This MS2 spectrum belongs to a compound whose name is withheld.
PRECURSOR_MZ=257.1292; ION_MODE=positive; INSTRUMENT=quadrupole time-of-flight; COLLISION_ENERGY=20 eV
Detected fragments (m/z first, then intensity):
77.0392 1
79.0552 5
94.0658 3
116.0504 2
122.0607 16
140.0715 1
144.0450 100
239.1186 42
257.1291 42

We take [M+H]+, so the intact neutral weighs 257.1292 - 1.0073 = 256.1219 Da.
Tolerance 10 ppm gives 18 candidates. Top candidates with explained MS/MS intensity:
C7H18ClFN6O +1.8 ppm, 86%
C6H18FN6O2P +2.5 ppm, 98%
C15H16N2O2 +2.9 ppm, 100%
C8H13FN8O +8.9 ppm, 99%
Rather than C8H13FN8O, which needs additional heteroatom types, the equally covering C15H16N2O2 is selected (+2.9 ppm, RDBE 9).
How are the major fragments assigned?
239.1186 C15H15N2O+, loss of water (H2O)
144.0450 C9H6NO+, loss of C6H11NO
122.0607 C7H8NO+, loss of C8H9NO
79.0552 C6H7+, loss of C9H10N2O2
Fragment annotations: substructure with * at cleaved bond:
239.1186 *C1CN(C(=O)c2cc3ccccn3c2)CC12CC2
144.0450 *C(=O)c1cc2ccccn2c1
122.0607 *C(=O)N1CC(*)C2(CC2)C1
These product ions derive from O=C(c1cc2ccccn2c1)N1CC(O)C2(CC2)C1, molecular formula C15H16N2O2.
